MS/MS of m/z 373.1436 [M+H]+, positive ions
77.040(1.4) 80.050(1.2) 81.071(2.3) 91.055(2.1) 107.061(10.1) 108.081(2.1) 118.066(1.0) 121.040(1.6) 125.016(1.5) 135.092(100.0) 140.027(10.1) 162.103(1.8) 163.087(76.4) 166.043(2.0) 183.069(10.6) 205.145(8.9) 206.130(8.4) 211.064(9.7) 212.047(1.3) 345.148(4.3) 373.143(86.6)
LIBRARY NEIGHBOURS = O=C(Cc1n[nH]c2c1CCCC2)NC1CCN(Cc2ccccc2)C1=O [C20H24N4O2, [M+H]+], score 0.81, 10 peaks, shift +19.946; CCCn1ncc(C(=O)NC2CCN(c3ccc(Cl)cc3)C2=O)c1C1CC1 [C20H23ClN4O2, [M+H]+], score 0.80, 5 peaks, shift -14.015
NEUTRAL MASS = 372.1353
FORMULA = C19H21ClN4O2
NAME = 3-(2-chlorophenyl)-4-[2-(4,5,6,7-tetrahydro-1H-indazol-3-yl)acetyl]piperazin-2-one
SMILES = O=C1NCCN(C(=O)Cc2n[nH]c3c2CCCC3)C1c1ccccc1Cl
INSTRUMENT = Bruker timsTOF Pro 2
COLLISION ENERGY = 20/40/60 eV combined
CCS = 188.9
